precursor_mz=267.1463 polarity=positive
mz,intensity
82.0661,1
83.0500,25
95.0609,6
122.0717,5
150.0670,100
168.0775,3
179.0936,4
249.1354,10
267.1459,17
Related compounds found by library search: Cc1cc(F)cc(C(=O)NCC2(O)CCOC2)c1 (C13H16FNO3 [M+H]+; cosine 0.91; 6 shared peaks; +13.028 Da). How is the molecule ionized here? [M+H]+. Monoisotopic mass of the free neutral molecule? 266.1379. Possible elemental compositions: C12H18N4O3 (+4.3 ppm), C12H18F4N2 (-6.0 ppm), C12H26O2S2 (+6.0 ppm), C7H19ClN8O (+7.5 ppm), C11H22O7 (+9.3 ppm); 12 CHNOPSFCl formulas within 10 ppm. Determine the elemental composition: C12H18N4O3. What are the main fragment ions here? 249.1354 C12H17N4O2+; 179.0936 C8H11N4O+; 150.0670 C7H8N3O+; 122.0717 C6H8N3+; 83.0500 C5H7O+. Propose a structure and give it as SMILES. CN(C)c1cnc(C(=O)NCC2(O)CCOC2)cn1. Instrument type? Bruker timsTOF Pro 2. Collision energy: 20 eV.
